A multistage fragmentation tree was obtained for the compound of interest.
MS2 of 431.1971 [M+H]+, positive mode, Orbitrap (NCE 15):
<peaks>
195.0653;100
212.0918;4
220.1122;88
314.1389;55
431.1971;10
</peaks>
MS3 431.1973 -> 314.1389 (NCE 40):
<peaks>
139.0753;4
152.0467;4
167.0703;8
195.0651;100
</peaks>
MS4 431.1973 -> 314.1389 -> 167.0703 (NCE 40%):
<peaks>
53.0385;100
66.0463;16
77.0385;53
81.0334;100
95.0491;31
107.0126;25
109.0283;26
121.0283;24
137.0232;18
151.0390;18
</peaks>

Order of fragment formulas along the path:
C26H27N2O4+ -(C8H7N)-> C18H20NO4+ -(C9H9NO)-> C9H11O3+
- Composition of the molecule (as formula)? C26H26N2O4
- Candidate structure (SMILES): COc1cc(C(=O)NCC(c2ccccc2)c2c[nH]c3ccccc23)cc(OC)c1OC
